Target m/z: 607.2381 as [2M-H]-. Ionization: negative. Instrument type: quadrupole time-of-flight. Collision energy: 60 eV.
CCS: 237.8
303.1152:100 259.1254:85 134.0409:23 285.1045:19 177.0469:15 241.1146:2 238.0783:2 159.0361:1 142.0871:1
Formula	C16H17FN2O3
Precursor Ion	C32H33F2N4O6-
Fragments	303.1152 C16H16FN2O3-, 285.1045 C16H14FN2O2-, 259.1254 C15H16FN2O-, 177.0469 C9H6FN2O-, 134.0409 C8H5FN-
Smiles	O=C(O)CC1CCN(C(=O)c2cc3c(F)cccc3[nH]2)CC1
